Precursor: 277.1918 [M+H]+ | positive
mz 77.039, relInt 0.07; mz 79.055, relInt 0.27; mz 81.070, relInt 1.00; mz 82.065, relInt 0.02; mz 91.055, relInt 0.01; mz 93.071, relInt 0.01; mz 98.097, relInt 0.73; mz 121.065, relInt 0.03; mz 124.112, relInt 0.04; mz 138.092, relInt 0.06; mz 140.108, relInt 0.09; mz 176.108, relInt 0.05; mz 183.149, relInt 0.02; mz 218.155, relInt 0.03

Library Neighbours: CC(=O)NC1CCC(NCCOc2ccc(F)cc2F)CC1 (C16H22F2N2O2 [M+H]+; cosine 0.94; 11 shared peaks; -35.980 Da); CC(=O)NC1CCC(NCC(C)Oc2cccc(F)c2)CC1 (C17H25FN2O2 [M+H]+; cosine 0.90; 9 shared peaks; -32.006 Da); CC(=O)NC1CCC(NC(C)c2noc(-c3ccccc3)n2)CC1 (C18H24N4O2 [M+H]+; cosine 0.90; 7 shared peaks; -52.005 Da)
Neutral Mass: 276.1838
Formula: C16H24N2O2
Diagnostic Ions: 77.039 = phenyl
Groups: amide; secondary amine; benzene ring
Smiles: CC(=O)NC1CCC(NCCOc2ccccc2)CC1
Instrument: Bruker timsTOF Pro 2
Collision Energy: 40 eV
Ccs: 170.0
